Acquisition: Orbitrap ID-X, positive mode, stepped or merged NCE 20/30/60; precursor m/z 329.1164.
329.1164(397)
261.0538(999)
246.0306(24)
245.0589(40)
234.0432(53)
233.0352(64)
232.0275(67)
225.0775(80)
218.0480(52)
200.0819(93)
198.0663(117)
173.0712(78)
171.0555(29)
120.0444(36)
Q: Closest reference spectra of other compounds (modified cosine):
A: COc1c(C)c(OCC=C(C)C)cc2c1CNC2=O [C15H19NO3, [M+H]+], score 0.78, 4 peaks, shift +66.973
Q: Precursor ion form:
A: [M+H]+
Q: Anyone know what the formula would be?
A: C17H17ClN4O
Q: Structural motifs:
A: lactam; aniline nitrogen; benzene ring; pyrimidine; aryl chloride
Q: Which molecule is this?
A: 2-chloro-11-cyclopentyl-5-methyl-5H-benzo[e]pyrimido[5,4-b][1,4]diazepin-6(11H)-one
Q: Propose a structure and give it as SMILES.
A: CN1C(=O)c2ccccc2N(C2CCCC2)c2nc(Cl)ncc21
